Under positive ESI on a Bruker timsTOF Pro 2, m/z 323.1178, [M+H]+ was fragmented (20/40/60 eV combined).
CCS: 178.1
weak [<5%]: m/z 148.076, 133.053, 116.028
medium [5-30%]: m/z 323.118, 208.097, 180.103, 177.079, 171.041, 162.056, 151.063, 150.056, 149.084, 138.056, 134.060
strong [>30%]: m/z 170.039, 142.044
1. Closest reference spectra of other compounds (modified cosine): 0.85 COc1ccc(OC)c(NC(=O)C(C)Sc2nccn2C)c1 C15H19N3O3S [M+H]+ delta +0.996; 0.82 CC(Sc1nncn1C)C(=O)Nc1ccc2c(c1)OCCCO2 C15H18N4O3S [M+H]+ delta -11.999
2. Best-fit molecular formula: C14H18N4O3S
3. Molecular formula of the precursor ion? C14H19N4O3S+
4. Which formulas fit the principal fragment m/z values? 180.103 C10H14NO2+; 170.039 C6H8N3OS+; 162.056 C9H8NO2+; 150.056 C8H8NO2+; 142.044 C5H8N3S+
5. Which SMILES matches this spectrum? c1cc(OC)cc(NC(=O)C(C)Sc2nncn2C)c1OC
